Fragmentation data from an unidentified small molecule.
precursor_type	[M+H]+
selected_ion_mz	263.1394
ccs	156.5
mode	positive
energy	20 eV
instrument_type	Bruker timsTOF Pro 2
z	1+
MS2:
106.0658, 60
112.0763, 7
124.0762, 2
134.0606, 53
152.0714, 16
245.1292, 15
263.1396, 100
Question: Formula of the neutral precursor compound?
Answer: C14H18N2O3
Question: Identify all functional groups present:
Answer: carboxylic acid; amide; pyridine; pyrrolidine
Question: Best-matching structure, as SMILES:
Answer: CCc1cccnc1C(=O)N1CC(C)C(C(=O)O)C1
